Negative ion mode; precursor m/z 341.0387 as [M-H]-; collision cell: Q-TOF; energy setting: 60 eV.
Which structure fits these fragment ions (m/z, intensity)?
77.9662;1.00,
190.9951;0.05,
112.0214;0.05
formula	C12H14N4O4S2
smiles	CCc1ncc(S(=O)(=O)NC(Cc2ncccn2)C(=O)O)s1
